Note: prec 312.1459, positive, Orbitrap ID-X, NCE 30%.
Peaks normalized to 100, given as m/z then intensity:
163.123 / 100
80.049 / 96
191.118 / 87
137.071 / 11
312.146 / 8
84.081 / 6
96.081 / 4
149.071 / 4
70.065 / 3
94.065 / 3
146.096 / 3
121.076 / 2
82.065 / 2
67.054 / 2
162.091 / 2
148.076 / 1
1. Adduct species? [M+H]+
2. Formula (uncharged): C16H17N5O2
3. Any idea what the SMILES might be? N#Cc1nccnc1OC1CCCN(C(=O)Cn2cccc2)C1
